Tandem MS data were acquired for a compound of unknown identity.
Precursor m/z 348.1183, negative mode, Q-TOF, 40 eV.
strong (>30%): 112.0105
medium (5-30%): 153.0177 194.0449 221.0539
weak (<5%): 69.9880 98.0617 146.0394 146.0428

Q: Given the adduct [M-H]-, what is the neutral mass? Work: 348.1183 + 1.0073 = 349.1256 Da.
75 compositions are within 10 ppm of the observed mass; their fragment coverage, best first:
C17H20FN3O2S -1.3 ppm, 100%
C14H18F3N3O4 +1.8 ppm, 100%
C10H20FN9S2 -3.3 ppm, 100%
C12H23N5O3S2 +3.9 ppm, 100%
Fragment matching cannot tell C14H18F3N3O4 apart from C17H20FN3O2S; the correct formula is C17H20FN3O2S (-1.3 ppm, RDBE 9).
MS2 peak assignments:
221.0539 C11H10FN2S-, loss of C6H9NO2
194.0449 C10H9FNS-, loss of C7H10N2O2
112.0105 C4H4N2S-, loss of C13H15FNO2
Bond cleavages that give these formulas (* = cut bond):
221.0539 *Nc1nc(C)c(Cc2ccc(F)cc2)s1
194.0449 *c1nc(*)c(Cc2ccc(F)cc2)s1
112.0105 *Nc1nc(C)c(*)s1
Spectrum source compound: CCNC(=O)CCC(=O)Nc1nc(C)c(Cc2ccc(F)cc2)s1, C17H20FN3O2S.
